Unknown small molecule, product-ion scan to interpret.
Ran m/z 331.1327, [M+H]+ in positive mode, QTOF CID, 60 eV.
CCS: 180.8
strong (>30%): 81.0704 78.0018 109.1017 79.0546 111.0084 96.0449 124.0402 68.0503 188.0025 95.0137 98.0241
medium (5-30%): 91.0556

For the [M+H]+ case the neutral comes to 331.1327 - 1.0073 = 330.1254 Da.
Accurate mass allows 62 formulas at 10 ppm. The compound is C14H22N2O5S (+1.5 ppm, 5 rings plus double bonds).
Annotated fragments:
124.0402 C6H6NO2+, loss of C8H17NO3S
109.1017 C8H13+, loss of C6H10N2O5S
96.0449 C5H6NO+, loss of C9H17NO4S
81.0704 C6H9+, loss of C8H14N2O5S
79.0546 C6H7+, loss of C8H16N2O5S
78.0018 CH4NOS+, loss of C13H19NO4
68.0503 C4H6N+, loss of C10H17NO5S
Record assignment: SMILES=CNS(=O)(=O)c1ccc(C(=O)NC2CC(C)(C)OC2(C)C)o1; formula=C14H22N2O5S
